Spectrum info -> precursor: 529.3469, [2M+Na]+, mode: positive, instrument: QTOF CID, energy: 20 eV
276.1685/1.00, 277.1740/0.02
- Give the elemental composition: C13H23N3O2
